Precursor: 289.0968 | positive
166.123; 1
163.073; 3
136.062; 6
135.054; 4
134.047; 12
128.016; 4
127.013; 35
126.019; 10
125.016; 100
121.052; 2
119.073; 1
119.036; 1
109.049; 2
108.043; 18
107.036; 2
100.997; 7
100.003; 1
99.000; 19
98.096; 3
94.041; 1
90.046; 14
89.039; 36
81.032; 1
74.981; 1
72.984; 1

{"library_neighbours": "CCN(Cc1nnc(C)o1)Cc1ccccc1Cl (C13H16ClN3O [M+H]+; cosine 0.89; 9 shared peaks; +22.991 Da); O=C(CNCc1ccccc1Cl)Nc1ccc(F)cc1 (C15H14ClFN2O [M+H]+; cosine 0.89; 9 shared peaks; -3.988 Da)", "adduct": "[M+H]+", "formula": "C13H13ClN6", "smiles": "CN(Cc1ccc(Cl)cc1)c1nc(N)nc2nc[nH]c12", "instrument": "Bruker timsTOF Pro 2", "collision_energy": "60 eV", "ccs": "166.8"}
